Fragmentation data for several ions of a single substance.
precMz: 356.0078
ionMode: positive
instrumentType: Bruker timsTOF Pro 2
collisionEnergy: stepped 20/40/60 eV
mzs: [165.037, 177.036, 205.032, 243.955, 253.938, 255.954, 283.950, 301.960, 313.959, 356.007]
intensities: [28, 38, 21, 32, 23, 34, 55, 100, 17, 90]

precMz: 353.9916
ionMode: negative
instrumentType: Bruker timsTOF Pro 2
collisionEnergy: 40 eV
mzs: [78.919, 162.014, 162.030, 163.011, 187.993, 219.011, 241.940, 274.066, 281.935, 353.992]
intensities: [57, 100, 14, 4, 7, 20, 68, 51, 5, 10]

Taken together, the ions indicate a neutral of 355.0005 from 356.0078 as [M+H]+; 354.9989 from 353.9916 as [M-H]-.
Question: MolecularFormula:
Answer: C13H14BrN3O2S
Question: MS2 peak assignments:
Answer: from the [M-H]- precursor, 274.066 C13H12N3O2S-, 241.940 C7H5BrN3S-, 219.011 C9H5N3O2S-, 162.014 C7H4N3S-, 78.919 Br-
Question: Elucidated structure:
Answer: O=C(COCC1CC1)Nc1cc(-c2ccc(Br)s2)n[nH]1
